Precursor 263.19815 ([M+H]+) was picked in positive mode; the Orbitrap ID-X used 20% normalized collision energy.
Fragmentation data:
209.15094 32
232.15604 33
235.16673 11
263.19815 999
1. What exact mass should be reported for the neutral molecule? 262.1906
2. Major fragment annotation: 232.15604 C12H18N5+, 209.15094 C9H17N6+
3. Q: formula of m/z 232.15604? C12H18N5+
4. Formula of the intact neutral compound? C13H22N6
5. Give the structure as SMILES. CNC1CCN(c2cc(NCC3CC3)nc(N)n2)C1
6. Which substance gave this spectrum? Adriforant
